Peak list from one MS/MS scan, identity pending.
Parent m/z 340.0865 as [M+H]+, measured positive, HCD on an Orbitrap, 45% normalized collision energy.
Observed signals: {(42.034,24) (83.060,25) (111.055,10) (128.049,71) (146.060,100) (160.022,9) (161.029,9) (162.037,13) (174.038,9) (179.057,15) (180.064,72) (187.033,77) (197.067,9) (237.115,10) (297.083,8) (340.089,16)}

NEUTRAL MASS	339.0790
PRECURSOR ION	C16H14N5O2S+
FRAGMENTS	180.064 C7H8N4O2+, 179.057 C7H7N4O2+, 128.049 C9H6N+
FORMULA	C16H13N5O2S
RDBE	13
GROUPS	benzene ring; pyridine; imidazole; pyrimidine
SMILES	Cn1c(Sc2ccc3ccccc3n2)nc2c1c(=O)[nH]c(=O)n2C
